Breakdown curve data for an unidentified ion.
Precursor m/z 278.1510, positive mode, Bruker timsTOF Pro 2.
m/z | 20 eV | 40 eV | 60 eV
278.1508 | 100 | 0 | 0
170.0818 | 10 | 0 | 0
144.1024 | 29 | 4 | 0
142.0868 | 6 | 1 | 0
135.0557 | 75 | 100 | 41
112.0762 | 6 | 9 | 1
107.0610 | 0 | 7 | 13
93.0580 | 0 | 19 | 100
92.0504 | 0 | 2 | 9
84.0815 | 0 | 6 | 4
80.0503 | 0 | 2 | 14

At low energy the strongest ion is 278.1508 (C14H20N3O3+), but at high energy 93.0580 (C6H7N+) outgrows it.
adduct	[M+H]+
fragments	144.1024 C7H14NO2+; 135.0557 C7H7N2O+; 107.0610 C6H7N2+; 93.0580 C6H7N+; 80.0503 C5H6N+
formula	C14H19N3O3
smiles	C1CN(C(=O)NCc2ccncc2)CCC1C(=O)OC
